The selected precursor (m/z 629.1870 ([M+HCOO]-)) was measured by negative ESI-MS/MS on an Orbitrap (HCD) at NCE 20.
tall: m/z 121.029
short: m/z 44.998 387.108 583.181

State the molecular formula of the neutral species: C30H32O12
Please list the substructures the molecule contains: ester, lactone, alcohol, glycoside, benzene ring
Structure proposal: CC12CC(O)C3CC1(OC1OC(COC(=O)c4ccccc4)C(O)C(O)C1O)C3(COC(=O)c1ccccc1)C(=O)O2
Which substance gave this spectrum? Benzoylalbiflorin
